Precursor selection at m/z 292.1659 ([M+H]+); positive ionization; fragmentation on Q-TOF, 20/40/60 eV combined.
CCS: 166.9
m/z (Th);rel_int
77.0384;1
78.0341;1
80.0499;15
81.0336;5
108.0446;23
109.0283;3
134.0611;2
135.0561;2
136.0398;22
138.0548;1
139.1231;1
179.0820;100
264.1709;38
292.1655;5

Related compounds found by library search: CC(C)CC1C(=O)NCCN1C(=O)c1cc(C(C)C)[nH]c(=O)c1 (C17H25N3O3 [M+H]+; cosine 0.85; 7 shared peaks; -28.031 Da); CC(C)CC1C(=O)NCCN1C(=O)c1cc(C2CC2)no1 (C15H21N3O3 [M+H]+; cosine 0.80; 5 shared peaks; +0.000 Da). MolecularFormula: C15H21N3O3. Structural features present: amide; lactam; piperazine. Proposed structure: CC(C)CC1C(=O)NCCN1C(=O)c1ocnc1C1CC1.
